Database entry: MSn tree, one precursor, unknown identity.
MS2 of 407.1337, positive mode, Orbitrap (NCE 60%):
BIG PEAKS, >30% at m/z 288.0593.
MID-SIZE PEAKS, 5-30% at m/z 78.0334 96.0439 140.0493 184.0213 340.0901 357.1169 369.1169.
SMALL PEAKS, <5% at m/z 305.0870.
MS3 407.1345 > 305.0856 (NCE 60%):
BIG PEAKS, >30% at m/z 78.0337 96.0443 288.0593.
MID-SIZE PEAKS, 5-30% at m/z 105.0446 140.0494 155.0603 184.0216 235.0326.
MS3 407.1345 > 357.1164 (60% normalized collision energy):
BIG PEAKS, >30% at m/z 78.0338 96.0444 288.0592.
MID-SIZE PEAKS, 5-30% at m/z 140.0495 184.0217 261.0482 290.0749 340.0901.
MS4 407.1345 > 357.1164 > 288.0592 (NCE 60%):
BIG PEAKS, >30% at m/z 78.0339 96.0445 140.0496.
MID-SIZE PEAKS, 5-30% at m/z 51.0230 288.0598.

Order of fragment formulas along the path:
C22H20FN4OS+ -(C5H7FO)-> C17H13N4S+
C22H20FN4OS+ -(CH3FO)-> C21H17N4S+ -(C4H7N)-> C17H10N3S+
1. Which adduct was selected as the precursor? [M+H]+
2. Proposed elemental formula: C22H19FN4OS
3. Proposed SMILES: OCC1(F)CCN(c2nc(-c3ccccn3)nc3scc(-c4ccccc4)c23)C1
